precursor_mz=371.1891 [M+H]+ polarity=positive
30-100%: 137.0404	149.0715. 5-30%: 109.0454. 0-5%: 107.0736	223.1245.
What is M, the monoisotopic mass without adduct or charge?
370.1805
Proposed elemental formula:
C20H23FN4O2
Which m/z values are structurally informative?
109.0454 = fluorobenzyl
RDBE:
11
Which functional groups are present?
amide; urea; benzene ring; pyridine; piperazine; aryl fluoride
Q: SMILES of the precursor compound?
Cc1ccc(C(=O)N2CCN(C(=O)NCc3ccncc3C)CC2)cc1F
Instrument:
Bruker timsTOF Pro 2
Collision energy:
40 eV
CCS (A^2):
181.6
